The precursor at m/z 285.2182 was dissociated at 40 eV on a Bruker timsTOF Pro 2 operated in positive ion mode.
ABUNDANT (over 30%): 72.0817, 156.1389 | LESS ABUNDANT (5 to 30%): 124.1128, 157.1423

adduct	[M+H]+
formula	C15H28N2O3
smiles	COCC1CCCN(C(C)C(=O)NCC2CCCO2)C1
